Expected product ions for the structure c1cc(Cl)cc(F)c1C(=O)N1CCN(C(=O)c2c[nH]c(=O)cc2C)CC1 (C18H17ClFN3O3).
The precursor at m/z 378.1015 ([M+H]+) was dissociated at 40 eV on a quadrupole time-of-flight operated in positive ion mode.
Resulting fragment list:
strong (>30%): 136.039 156.986
medium (5-30%): 108.045
weak (<5%): 243.069
CCS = 188.8
